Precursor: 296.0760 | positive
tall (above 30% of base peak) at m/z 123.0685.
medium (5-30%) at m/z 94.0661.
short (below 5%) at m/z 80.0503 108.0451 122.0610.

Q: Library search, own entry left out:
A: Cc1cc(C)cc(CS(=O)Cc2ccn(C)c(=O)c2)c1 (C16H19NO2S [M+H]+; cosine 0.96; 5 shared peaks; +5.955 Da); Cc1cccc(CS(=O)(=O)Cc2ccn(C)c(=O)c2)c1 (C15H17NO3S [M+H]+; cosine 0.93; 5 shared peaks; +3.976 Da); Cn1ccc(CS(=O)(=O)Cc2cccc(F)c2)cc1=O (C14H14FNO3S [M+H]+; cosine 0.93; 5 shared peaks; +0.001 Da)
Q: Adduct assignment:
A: [M+H]+
Q: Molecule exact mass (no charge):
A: 295.0678
Q: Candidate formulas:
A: C14H14FNO3S (+3.0 ppm), C8H16F3NO5S (-4.8 ppm), C11H12F3NO5 (+6.7 ppm), C7H14F4N3O3P (-7.3 ppm); 45 CHNOPSFCl formulas within 10 ppm
Q: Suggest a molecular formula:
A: C14H14FNO3S
Q: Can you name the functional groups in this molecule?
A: sulfone; benzene ring; pyridine; aryl fluoride
Q: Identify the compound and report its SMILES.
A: c1(=O)cc(CS(=O)(=O)Cc2ccccc2F)ccn1C
Q: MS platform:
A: Bruker timsTOF Pro 2
Q: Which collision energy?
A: 40 eV
Q: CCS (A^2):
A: 167.0
